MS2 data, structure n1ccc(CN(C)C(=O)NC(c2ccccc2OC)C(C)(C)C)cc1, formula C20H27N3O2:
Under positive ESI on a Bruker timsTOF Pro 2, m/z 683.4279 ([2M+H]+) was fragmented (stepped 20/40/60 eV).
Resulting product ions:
strong (>30%): 342.2176
medium (5-30%): 121.0650 135.0807 166.0982 177.1277
weak (<5%): 121.0764 165.0898
Ion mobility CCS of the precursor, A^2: 264.5
